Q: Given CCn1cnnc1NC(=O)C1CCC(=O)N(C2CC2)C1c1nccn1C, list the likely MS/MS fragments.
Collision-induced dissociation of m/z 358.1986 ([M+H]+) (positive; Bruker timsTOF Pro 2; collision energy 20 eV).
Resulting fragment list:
139.062:162 150.103:157 163.087:115 189.067:422 220.145:645 246.124:378 301.142:757 358.199:999
CCS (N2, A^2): 187.3
